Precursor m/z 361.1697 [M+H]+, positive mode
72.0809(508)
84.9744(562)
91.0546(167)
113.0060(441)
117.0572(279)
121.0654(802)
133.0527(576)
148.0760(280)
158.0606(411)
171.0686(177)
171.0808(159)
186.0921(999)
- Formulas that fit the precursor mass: C18H24N4O2S (+1.2 ppm), C13H25ClN8S (+3.6 ppm), C11H21FN10OS (+5.5 ppm), C13H30FN2O4PS (-6.6 ppm); 74 CHNOPSFCl formulas within 10 ppm
- Elemental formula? C18H24N4O2S
- Report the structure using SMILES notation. N1(C(CNC(=O)c2snnc2CC)c2ccc(OC)cc2)CCCC1
- Instrument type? Bruker timsTOF Pro 2
- Energy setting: 60 eV
- CCS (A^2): 189.5
